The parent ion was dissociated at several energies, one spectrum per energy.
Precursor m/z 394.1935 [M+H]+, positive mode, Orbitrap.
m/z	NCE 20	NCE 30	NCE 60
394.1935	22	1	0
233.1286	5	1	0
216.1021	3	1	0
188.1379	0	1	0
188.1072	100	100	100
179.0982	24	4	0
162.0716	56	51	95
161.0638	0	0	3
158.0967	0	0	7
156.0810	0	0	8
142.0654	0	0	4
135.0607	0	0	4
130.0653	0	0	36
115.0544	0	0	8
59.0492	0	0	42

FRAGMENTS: 188.1072 C12H14NO+; 179.0982 C10H12FN2+; 162.0716 C10H9FN+; 130.0653 C9H8N+; 59.0492 C3H7O+
FORMULA: C23H24FN3O2
SMILES: COCCn1cc(CC(=O)NCCc2c[nH]c3ccc(F)cc23)c2ccccc21
